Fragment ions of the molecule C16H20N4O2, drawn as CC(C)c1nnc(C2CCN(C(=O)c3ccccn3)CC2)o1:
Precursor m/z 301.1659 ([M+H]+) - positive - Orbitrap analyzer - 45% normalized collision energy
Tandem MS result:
strong (>30%): 96.0439 [C5H6NO+] 124.0388
medium (5-30%): 78.0334 [C5H4N+] 82.0647 [C5H8N+] 106.0283 [C6H4NO+] 301.1662 [C16H21N4O2+]
weak (<5%): 127.0861 [C6H11N2O+] 231.1241 [C12H15N4O+]
